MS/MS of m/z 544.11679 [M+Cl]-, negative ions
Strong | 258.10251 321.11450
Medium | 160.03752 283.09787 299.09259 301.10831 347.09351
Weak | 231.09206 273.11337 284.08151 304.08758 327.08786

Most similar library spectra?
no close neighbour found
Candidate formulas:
C26H19F4N5O2 (-0.2 ppm), C13H27F4N3O13 (-1.2 ppm), C28H22F3NO5 (+4.7 ppm); 204 CHNOPSFCl formulas within 5 ppm
What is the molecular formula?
C26H19F4N5O2
Ring/double-bond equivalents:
18
Structure, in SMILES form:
Cc1cnc(-c2ccc(-c3ccc(NC(=O)Nc4cccc(C(F)(F)F)c4)cc3F)c3c2C(=O)NC3)[nH]1
Which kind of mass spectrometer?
Orbitrap ID-X
Collision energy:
60% (normalized)
